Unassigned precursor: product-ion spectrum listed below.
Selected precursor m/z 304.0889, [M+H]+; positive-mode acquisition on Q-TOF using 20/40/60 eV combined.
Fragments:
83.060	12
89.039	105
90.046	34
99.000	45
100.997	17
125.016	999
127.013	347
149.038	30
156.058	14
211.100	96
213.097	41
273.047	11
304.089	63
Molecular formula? C12H18ClN3O2S. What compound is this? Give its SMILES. CN(Cc1ccc(Cl)cc1)S(=O)(=O)N1CCC(N)C1.
